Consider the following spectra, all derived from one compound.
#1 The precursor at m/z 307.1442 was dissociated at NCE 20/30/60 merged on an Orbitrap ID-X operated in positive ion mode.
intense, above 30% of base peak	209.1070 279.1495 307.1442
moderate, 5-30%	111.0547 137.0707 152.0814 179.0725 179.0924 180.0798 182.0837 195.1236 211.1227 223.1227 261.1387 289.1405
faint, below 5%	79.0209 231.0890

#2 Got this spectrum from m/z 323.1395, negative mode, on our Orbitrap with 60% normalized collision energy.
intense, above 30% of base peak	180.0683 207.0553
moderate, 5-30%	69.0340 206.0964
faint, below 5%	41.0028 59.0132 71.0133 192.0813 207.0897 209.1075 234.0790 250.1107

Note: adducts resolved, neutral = 324.1475 from 307.1442 as [M+H-H2O]+, 324.1468 from 323.1395 as [M-H]-.
- Molecular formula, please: C19H20N2O3
- Major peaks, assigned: from the [M-H]- precursor, 207.0553 C13H7N2O-, 69.0340 C4H5O-, 41.0028 C2HO-
- Which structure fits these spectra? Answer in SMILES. C(C)n1c2ccccc2c2cc(NC(=O)CCCC(=O)O)ccc21
